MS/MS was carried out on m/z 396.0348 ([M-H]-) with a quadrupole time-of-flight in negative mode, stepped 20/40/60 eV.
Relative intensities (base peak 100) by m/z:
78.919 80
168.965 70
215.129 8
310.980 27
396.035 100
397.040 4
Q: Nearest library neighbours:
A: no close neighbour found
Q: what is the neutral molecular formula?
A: C19H16BrN3O2
Q: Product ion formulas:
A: 168.965 C7H6Br-, 78.919 Br-
Q: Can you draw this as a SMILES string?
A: O=C(Cc1ccc(Br)cc1)Nc1cccc(-c2noc(C3CC3)n2)c1
